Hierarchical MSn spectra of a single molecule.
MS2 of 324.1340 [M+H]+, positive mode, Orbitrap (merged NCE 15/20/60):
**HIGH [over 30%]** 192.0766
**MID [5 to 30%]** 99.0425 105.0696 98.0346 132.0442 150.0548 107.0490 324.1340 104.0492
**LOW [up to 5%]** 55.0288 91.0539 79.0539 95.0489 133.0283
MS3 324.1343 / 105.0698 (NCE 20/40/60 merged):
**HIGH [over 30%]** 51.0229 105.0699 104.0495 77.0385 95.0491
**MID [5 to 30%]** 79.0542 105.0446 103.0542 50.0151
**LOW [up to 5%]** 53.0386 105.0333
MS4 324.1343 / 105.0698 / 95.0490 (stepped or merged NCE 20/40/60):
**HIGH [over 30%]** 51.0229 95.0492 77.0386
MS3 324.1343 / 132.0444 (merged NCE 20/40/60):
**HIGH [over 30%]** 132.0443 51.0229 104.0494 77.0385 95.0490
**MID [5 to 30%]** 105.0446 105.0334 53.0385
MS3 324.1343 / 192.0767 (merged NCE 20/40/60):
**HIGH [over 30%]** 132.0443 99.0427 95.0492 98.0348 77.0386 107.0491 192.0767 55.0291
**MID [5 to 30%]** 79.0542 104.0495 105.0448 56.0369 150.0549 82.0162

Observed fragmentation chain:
C18H18N3O3+, minus C10H9N3O3 gives C8H9+
C18H18N3O3+, minus C9H8O gives C9H10N3O2+
{"formula": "C18H17N3O3", "smiles": "c1(COc2ccccc2)nnc(NC(=O)CCc2ccccc2)o1"}
